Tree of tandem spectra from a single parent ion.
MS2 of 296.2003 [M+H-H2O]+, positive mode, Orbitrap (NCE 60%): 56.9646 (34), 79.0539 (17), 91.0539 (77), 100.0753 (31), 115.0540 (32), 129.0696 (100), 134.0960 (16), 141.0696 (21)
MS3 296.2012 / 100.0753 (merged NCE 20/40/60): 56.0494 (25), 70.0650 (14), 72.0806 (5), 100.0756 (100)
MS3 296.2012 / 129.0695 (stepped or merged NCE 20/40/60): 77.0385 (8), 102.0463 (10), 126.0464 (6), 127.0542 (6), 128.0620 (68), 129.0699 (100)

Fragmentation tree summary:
C20H26NO+, minus C15H16 gives C5H10NO+
C20H26NO+, minus C10H17NO gives C10H9+
Formula	C20H27NO2
Smiles	OC(CC#CCN1CCOCC1)(c1ccccc1)C1CCCC1
